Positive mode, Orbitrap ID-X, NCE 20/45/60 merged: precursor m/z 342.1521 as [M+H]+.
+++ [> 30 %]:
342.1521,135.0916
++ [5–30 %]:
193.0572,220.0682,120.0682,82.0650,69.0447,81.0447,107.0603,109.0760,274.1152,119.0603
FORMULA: C18H17F2N5
RDBE: 12
SMILES: Fc1cccc(F)c1-c1ccc(N2CCC(c3ncc[nH]3)CC2)nn1
